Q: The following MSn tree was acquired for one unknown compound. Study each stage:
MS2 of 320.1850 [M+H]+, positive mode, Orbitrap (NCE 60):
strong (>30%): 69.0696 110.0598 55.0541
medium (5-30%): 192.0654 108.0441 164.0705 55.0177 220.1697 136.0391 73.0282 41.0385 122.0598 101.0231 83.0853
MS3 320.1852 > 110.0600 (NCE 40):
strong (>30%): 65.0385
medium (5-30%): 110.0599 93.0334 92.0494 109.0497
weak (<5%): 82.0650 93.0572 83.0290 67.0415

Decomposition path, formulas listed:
C18H26NO4+ -(C12H18O3)-> C6H8NO+
FORMULA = C18H25NO4
SMILES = O=C(O)CCC(=O)Nc1ccc(OCCC2CCCCC2)cc1
